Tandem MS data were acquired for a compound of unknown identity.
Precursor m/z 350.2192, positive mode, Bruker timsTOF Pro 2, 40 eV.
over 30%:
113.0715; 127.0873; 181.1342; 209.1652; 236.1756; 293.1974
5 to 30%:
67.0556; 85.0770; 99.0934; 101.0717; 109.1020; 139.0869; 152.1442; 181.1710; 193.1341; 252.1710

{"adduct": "[M+H]+", "neutral_mass": "349.2114", "precursor_ion": "C17H28N5O3+", "fragments": "293.1974 C15H25N4O2+, 252.1710 C13H22N3O2+, 236.1756 C13H22N3O+, 209.1652 C12H21N2O+, 181.1342 C10H17N2O+, 152.1442 C10H18N+, 127.0873 C6H11N2O+, 113.0715 C5H9N2O+", "formula": "C17H27N5O3", "smiles": "Cc1nonc1CC(=O)NC1CCN(C2CCNC2=O)CC(C)(C)C1"}
